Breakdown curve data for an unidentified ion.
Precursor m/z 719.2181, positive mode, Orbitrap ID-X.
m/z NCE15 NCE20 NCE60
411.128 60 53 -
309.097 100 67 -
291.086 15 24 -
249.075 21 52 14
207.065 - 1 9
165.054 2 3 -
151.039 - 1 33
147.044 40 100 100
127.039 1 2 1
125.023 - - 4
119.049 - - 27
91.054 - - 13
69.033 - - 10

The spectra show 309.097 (C15H17O7+) as the strongest signal at low energy, with 147.044 (C9H7O2+) taking its place at high energy.
{"adduct": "[M+H]+", "fragments": "411.128 C19H23O10+; 309.097 C15H17O7+; 291.086 C15H15O6+; 249.075 C13H13O5+; 151.039 C8H7O3+; 147.044 C9H7O2+; 119.049 C8H7O+; 91.054 C7H7+", "formula": "C34H38O17", "smiles": "COc1cc(-c2c(C)cc(OC3OC(CO)C(O)C(O)C3O)cc2OC2OC(CO)C(O)C(O)C2OC(=O)C=Cc2ccc(O)cc2)oc(=O)c1", "name": "Aloenin B"}
